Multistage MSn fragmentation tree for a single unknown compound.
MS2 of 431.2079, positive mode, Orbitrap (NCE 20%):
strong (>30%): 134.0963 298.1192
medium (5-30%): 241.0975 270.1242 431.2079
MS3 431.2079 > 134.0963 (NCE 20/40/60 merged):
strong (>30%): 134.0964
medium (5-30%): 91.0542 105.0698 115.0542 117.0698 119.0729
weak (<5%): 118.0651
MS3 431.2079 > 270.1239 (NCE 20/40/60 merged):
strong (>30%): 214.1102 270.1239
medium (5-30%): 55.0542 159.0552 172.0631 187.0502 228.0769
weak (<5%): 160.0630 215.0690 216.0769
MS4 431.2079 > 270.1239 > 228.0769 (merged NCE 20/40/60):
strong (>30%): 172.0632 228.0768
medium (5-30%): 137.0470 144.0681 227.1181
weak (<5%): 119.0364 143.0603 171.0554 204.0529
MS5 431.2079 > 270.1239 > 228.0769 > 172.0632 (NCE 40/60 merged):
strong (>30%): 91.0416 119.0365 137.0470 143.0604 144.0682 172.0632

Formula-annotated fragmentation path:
C25H27N4O3+ -(C16H15N3O3)-> C9H12N+
C25H27N4O3+ -(C10H11NO)-> C15H16N3O2+ -(C3H6)-> C12H10N3O2+ -(C2H2NO)-> C10H8N2O+
adduct: [M+H]+
formula: C25H26N4O3
smiles: O=C(NCC(=O)N1CCc2ccccc2C1)c1ccc2c(=O)n3c(nc2c1)CCCCC3
